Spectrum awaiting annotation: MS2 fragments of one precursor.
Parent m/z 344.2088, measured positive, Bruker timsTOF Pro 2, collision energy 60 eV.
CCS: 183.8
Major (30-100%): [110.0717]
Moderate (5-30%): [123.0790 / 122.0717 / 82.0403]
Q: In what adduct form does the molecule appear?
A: [M+H]+
Q: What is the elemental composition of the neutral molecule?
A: C18H25N5O2
Q: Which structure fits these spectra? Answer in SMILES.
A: Cc1cccc(C)c1OCCNC(=O)N(C)Cc1nnc2n1CCC2
